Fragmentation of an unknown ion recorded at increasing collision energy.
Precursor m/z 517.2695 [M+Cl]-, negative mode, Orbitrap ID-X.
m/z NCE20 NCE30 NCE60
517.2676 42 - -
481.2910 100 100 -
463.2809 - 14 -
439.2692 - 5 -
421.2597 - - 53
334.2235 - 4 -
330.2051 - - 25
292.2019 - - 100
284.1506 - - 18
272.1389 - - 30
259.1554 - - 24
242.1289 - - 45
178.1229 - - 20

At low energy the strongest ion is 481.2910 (C26H37N6O3-), but at high energy 292.2019 (C16H26N3O2-) outgrows it.
Q: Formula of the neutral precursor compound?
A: C26H38N6O3
Q: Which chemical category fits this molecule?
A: Amino acids, peptides, and analogues
Q: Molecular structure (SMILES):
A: NC(=O)C(Cc1ccccc1)NC(=O)C(CCCN=C(N)N)NC(=O)C12CC3CC(CC(C3)C1)C2
